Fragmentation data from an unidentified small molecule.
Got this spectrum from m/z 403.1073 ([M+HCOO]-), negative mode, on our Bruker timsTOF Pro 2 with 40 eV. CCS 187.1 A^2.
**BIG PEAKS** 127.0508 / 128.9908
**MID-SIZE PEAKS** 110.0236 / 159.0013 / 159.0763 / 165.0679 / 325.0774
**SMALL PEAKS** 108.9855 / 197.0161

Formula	C16H20ClFN2O4
Smiles	COC(=O)CNC(=O)C(C)NC1CCOC1c1ccc(Cl)c(F)c1
Name	rac-methyl 2-(2-{[(2R,3S)-2-(4-chloro-3-fluorophenyl)oxolan-3-yl]amino}propanamido)acetate
